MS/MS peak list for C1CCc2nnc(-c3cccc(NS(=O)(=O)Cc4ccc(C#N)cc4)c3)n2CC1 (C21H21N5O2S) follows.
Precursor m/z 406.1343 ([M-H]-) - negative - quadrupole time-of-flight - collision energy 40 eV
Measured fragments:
strong (>30%): 226.122
medium (5-30%): 102.036 [C7H4N-] 225.115 [C13H13N4-]
weak (<5%): 406.135 [C21H20N5O2S-]
